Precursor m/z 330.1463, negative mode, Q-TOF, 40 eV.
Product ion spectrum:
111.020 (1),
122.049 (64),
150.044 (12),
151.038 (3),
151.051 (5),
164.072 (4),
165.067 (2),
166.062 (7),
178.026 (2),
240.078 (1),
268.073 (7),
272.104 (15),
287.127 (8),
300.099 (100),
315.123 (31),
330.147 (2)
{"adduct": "[M-H]-", "neutral_mass": "331.1532", "precursor_ion": "C17H20N3O4-", "fragments": "315.123 C16H17N3O4-; 300.099 C15H14N3O4-; 272.104 C14H14N3O3-; 150.044 C7H6N2O2-; 122.049 C6H6N2O-", "neutral_losses": "CH3 (a methyl radical) to 315.123", "formula": "C17H21N3O4", "rdbe": "9", "groups": "amide; methoxy; benzene ring; pyrimidine", "smiles": "COc1cc(C)ccc1C(=O)NC(C)(C)c1ncc(OC)c(=O)[nH]1", "name": "2-methoxy-N-[2-(5-methoxy-6-oxo-1,6-dihydropyrimidin-2-yl)propan-2-yl]-4-methylbenzamide"}
